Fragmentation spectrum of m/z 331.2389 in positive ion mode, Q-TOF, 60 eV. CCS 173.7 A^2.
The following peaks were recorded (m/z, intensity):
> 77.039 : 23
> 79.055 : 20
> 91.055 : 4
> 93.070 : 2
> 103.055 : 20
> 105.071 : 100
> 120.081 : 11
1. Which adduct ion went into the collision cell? [M+H]+
2. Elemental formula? C20H30N2O2
3. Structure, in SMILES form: CC(C)C1OCCC1C(=O)NCc1cccc(CN2CCCC2)c1
